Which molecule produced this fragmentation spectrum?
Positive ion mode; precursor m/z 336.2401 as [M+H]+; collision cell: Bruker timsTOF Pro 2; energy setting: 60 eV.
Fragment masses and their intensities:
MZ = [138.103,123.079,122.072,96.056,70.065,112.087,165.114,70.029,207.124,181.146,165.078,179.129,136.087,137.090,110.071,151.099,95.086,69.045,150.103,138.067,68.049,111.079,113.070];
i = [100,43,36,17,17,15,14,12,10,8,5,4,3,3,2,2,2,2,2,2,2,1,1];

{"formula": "C17H29N5O2", "smiles": "CC(C)c1nnc2n1CCN(C(=O)NCC1CC(C)(C)CO1)C2C"}
